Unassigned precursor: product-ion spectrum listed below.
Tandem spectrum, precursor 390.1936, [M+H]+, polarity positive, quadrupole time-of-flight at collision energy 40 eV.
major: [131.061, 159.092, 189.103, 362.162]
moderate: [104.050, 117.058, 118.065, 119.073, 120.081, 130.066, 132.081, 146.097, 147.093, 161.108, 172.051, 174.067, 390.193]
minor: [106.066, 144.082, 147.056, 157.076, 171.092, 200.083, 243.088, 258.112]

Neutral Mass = 389.1852
Formula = C22H23N5O2
Rdbe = 14
Smiles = c1ccccc1N1CCN(C(=O)c2nc(C3(c4ccncc4)CCC3)no2)CC1
